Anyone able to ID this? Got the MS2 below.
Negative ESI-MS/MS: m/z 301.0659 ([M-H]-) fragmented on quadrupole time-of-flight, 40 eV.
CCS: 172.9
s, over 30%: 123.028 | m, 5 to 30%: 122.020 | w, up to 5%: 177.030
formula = C15H14N2O3S
groups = amide; nitro; benzene ring; thiophene
smiles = Cc1ccc(NC(=O)c2sccc2C2CC2)cc1[N+](=O)[O-]
name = 3-cyclopropyl-N-(4-methyl-3-nitrophenyl)thiophene-2-carboxamide
